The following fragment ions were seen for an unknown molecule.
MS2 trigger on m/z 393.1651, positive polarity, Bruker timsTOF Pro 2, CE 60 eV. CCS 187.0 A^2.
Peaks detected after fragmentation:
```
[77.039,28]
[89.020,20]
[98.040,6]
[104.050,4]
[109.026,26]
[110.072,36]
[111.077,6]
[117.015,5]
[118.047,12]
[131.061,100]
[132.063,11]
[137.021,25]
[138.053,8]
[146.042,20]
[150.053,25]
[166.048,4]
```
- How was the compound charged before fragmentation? [M+H]+
- What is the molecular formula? C18H19F3N6O
- Structure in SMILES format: CCc1nc(CN2CCC(c3nc(-c4ccccc4)no3)(C(F)(F)F)C2)n[nH]1
